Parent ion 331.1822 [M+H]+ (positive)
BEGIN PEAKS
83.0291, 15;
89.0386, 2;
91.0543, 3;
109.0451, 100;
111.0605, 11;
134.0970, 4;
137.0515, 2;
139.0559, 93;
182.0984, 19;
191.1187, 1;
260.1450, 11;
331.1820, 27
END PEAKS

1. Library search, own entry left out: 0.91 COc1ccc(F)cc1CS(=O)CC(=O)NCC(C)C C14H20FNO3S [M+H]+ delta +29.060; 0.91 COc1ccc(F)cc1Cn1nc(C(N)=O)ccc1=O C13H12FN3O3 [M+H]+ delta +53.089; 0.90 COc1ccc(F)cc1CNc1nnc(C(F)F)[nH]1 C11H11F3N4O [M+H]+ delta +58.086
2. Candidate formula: C19H23FN2O2
3. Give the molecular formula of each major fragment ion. 182.0984 C10H13FNO+, 139.0559 C8H8FO+, 111.0605 C7H8F+, 109.0451 C7H6F+, 83.0291 C5H4F+
4. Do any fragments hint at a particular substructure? 109.0451 = fluorobenzyl, 91.0543 = benzyl/tropylium
5. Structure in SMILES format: COc1ccc(F)cc1CN(C)CC(=O)Nc1cccc(C)c1C
6. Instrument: Bruker timsTOF Pro 2
7. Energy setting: 20/40/60 eV combined
8. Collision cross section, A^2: 176.3
